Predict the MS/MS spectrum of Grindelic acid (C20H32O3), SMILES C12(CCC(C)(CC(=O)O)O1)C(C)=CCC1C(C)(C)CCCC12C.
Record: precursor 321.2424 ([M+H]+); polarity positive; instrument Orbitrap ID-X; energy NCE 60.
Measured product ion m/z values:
175.1485 44 C13H19+
163.1482 32 C12H19+
133.1011 38 C10H13+
121.1010 33 C9H13+
119.0854 77 C9H11+
107.0853 70 C8H11+
105.0696 37 C8H9+
95.0853 100 C7H11+
93.0696 52 C7H9+
81.0696 45 C6H9+
69.0696 51 C5H9+
67.0540 35 C5H7+
